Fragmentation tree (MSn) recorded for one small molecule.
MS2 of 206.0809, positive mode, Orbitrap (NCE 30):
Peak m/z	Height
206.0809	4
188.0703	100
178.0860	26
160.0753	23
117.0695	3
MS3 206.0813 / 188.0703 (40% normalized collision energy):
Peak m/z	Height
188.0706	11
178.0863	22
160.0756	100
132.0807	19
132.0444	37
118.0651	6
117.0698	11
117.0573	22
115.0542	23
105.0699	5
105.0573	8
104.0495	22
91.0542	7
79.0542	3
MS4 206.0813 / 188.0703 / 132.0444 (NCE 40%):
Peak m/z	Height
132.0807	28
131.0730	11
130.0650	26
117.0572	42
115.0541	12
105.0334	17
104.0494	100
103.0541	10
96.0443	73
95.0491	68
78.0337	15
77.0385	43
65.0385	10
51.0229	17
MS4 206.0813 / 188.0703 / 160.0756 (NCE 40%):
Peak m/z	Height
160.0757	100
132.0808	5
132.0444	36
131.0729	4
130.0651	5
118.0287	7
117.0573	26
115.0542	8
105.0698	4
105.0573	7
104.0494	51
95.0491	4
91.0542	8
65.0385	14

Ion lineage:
C11H12NO3+, minus H2O gives C11H10NO2+, minus C3H4O gives C8H6NO+
C11H12NO3+, minus H2O gives C11H10NO2+, minus CO gives C10H10NO+
1. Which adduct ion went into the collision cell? [M+H]+
2. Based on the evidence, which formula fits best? C11H11NO3
3. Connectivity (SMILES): O=C(O)c1cccc(N2CCCC2=O)c1
